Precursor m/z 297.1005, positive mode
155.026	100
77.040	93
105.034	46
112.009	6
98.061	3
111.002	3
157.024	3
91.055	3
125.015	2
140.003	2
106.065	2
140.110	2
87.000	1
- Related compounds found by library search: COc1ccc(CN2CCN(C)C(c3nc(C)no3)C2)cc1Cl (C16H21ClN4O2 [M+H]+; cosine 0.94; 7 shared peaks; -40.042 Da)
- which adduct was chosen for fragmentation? [M+H]+
- What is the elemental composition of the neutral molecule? C14H17ClN2O3
- What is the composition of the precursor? C14H18ClN2O3+
- Which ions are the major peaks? 155.026 C8H8ClO+, 105.034 C7H5O+, 77.040 C6H5+
- Diagnostic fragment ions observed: 125.015 = chlorobenzyl, 91.055 = benzyl/tropylium, 77.040 = phenyl
- Predicted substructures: amide; lactam; methoxy; benzene ring; aryl chloride
- SMILES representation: COc1ccc(CNC(=O)C2CC(=O)N(C)C2)cc1Cl
- MS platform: Bruker timsTOF Pro 2
- CE: 60 eV
- CCS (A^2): 169.6
